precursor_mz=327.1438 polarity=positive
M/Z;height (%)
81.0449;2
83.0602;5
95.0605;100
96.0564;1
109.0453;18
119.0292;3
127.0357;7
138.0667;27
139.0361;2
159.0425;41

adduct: [M+H]+
formula: C15H17F3N4O
precursor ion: C15H18F3N4O+
smiles: CN(Cc1ccc(C(F)(F)F)cc1)C(=O)NCc1ccnn1C
name: 1-methyl-3-[(1-methyl-1H-pyrazol-5-yl)methyl]-1-{[4-(trifluoromethyl)phenyl]methyl}urea
instrument: Bruker timsTOF Pro 2
collision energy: 60 eV
ccs: 172.8
